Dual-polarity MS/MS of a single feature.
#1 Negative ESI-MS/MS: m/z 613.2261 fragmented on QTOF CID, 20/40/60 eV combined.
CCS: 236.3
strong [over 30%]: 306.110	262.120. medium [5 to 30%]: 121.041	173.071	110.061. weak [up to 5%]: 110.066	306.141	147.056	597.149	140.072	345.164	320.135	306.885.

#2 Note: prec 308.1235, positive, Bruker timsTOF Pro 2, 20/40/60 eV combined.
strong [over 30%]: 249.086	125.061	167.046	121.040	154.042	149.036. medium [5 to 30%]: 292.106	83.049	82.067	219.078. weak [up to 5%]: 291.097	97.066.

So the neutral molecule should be 307.1167 from 613.2261 as [2M-H]-, 307.1162 from 308.1235 as [M+H]+.
- What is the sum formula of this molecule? C14H17N3O5
- Note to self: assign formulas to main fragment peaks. from the [2M-H]- precursor, 306.110 C14H16N3O5-, 262.120 C13H16N3O3-, 173.071 C10H9N2O-, 121.041 C6H5N2O-, 110.061 C6H8NO-
- Proposed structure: NC(=O)CC1(NC(=O)c2cccc(C(=O)O)n2)CCOCC1
